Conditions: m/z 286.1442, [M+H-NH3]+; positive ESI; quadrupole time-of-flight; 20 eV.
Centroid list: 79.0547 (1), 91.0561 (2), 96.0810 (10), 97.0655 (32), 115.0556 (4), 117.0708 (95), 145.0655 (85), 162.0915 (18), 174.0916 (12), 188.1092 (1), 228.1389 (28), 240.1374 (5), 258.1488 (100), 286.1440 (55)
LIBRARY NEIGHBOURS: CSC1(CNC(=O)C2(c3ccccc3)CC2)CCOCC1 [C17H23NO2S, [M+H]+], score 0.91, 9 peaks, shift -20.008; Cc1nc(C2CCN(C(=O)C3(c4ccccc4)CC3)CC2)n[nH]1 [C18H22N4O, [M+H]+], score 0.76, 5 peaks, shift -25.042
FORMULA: C17H22N2O3
FRAGMENTS: 258.1488 C16H20NO2+, 228.1389 C15H18NO+, 174.0916 C11H12NO+, 162.0915 C10H12NO+, 145.0655 C10H9O+, 117.0708 C9H9+, 97.0655 C6H9O+, 96.0810 C6H10N+
SMILES: NC(=O)C1(CNC(=O)C2(c3ccccc3)CC2)CCOCC1
